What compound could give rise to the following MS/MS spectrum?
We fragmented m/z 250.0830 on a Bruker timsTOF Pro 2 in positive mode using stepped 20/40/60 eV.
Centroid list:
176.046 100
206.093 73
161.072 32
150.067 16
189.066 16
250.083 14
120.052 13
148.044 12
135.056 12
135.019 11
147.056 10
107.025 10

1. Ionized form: [M+H]+
2. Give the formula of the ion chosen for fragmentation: C11H12N3O4+
3. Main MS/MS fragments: 206.093 C10H12N3O2+; 176.046 C8H6N3O2+; 150.067 C7H8N3O+
4. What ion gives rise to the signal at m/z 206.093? C10H12N3O2+
5. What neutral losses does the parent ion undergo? CO2 (carbon dioxide) to 206.093, C3H6O2 (C3H6O2 (methyl acetate or propionic acid)) to 176.046
6. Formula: C11H11N3O4
7. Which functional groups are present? carboxylic acid, amide, pyridine
8. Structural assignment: Cc1noc2ncc(NC(=O)C(C)C(=O)O)cc12
